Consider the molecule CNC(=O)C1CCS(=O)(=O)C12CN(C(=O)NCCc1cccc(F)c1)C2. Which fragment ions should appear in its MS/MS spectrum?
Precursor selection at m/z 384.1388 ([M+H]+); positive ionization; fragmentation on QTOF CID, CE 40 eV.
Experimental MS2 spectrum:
m/z 94.0657 = 15%, 95.0726 = 12% C6H9N+, 108.0451 = 39%, 122.0605 = 100% C7H8NO+, 123.0680 = 71% C7H9NO+, 136.0763 = 48% C8H10NO+, 137.0840 = 59% C8H11NO+, 139.0877 = 26%, 153.1030 = 43%, 154.1109 = 43% C8H14N2O+, 202.0542 = 18%, 219.0797 = 26% C8H15N2O3S+.
